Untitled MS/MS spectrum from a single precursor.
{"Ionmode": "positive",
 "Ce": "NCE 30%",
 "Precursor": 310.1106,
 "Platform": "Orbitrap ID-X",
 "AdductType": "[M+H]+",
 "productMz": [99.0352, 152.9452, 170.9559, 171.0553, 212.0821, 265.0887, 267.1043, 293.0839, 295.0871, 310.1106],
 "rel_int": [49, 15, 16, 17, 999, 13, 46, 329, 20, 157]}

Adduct [M+H]+ -> M = 310.1106 - 1.0073 = 309.1033 Da
Filtering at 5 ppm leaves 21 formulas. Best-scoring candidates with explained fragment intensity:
C16H12FN5O +2.4 ppm, 98%
C9H20N5O3PS +2.8 ppm, 95%
C10H19F4NO3S +3.7 ppm, 94%
C8H16FN7O3S +4.5 ppm, 97%
Rather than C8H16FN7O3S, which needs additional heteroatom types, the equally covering C16H12FN5O is selected (+2.4 ppm, RDBE 13).
Subformula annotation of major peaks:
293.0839 C16H10FN4O+, loss of ammonia (H3N)
267.1043 C15H12FN4+, loss of isocyanic acid (CHNO)
212.0821 C12H10N3O+, loss of C4H3FN2
99.0352 C4H4FN2+, loss of C12H9N3O
Here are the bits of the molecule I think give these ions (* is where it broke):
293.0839 *C(=O)c1cc(-c2cn[nH]c2)ccc1C(*)(C)c1ncncc1F
267.1043 *c1cc(-c2cn[nH]c2)ccc1C(*)(C)c1ncncc1F
212.0821 *C1(C)NC(=O)c2cc(-c3cn[nH]c3)ccc21
99.0352 *c1ncncc1F
Candidate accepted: CC1(c2ncncc2F)NC(=O)c2cc(-c3cn[nH]c3)ccc21, C16H12FN5O.
Mirror-image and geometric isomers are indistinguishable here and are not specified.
